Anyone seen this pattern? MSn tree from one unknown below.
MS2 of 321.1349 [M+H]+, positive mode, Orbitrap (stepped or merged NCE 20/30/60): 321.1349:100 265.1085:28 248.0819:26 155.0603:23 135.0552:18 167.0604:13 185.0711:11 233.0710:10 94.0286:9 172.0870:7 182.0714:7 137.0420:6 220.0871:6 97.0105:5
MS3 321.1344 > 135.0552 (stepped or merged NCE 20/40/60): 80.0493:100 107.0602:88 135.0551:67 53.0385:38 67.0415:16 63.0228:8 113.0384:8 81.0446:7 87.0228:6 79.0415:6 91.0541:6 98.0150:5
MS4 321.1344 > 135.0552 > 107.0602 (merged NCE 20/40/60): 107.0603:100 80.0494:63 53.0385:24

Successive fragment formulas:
C18H17N4O2+ -(C11H10N2O)-> C7H7N2O+ -(CO)-> C6H7N2+
FORMULA	C18H16N4O2
SMILES	CCC(=O)N1N=C(c2ccco2)CC1c1ccc2nccnc2c1
